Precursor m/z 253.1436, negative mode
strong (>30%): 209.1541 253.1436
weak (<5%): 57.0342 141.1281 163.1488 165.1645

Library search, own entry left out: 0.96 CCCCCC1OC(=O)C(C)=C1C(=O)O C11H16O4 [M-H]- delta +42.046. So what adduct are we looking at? [M-H]-. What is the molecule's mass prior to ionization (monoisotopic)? 254.1518. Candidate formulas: C9H23ClN4O2 (-0.3 ppm), C8H23N4O3P (+0.4 ppm), C7H19FN6O3 (+2.4 ppm), C12H24F2OS (-2.8 ppm), C14H22O4 (-3.7 ppm); 6 CHNOPSFCl formulas within 5 ppm. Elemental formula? C14H22O4. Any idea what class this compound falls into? Gamma butyrolactones. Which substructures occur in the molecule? carboxylic acid; lactone; long alkyl chain. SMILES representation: C=C1C(=O)OC(CCCCCCCC)C1C(=O)O. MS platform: Orbitrap ID-X. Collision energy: 15% (normalized).
